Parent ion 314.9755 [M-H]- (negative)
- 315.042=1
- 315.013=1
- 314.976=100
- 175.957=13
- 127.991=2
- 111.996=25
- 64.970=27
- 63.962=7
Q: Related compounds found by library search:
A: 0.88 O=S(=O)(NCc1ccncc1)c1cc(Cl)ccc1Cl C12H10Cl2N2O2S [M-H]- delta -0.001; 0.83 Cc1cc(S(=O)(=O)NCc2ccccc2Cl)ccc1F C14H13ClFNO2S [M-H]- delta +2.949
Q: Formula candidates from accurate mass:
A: C12H10Cl2N2O2S (-3.9 ppm), C9H13ClO6S2 (-4.5 ppm), C11HF5N4S (-4.5 ppm); 43 CHNOPSFCl formulas within 5 ppm
Q: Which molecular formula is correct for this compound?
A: C12H10Cl2N2O2S
Q: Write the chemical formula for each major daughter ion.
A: 175.957 C5H3ClNO2S-, 111.996 C5H3ClN-, 64.970 HO2S-, 63.962 O2S-
Q: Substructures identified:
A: sulfonamide; benzene ring; pyridine; aryl chloride
Q: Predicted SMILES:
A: O=S(=O)(NCc1ccc(Cl)cc1)c1ccc(Cl)nc1
Q: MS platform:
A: Orbitrap ID-X, MSn scans merged into one pseudo-MS2
Q: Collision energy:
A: NCE 20/40/45/60 merged
